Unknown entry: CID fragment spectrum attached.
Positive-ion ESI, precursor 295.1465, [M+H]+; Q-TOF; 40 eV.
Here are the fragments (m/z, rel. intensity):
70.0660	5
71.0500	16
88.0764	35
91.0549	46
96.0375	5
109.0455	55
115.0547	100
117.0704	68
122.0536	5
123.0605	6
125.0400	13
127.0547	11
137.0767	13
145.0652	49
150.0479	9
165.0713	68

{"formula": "C15H19FN2O3", "groups": "urea; benzene ring; aryl fluoride", "smiles": "O=C(NCc1cccc(OC2CC2)c1F)NC1CCOC1"}
